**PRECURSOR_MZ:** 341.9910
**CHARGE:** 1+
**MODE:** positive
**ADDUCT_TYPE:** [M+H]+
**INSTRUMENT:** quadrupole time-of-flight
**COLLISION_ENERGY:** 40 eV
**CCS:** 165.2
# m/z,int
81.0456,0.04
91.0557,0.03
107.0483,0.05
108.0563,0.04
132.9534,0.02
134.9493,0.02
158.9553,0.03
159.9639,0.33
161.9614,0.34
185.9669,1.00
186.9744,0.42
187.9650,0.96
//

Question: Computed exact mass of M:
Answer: 340.9834
Question: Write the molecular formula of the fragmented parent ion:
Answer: C12H13BrN3O2S+
Question: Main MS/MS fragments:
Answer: 185.9669 C5H5BrN3+, 159.9639 C4H5BrN2+, 158.9553 C4H4BrN2+, 108.0563 C5H6N3+, 91.0557 C7H7+, 81.0456 C4H5N2+
Question: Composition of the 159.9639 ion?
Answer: C4H5BrN2+
Question: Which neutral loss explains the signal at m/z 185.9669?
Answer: C7H8O2S
Question: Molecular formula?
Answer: C12H12BrN3O2S
Question: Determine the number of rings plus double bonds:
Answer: 8
Question: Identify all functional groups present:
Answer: aniline nitrogen, sulfonamide, benzene ring, pyrazole, aryl bromide
Question: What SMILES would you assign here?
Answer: Cc1cccc(S(=O)(=O)N2CCn3ncc(Br)c32)c1
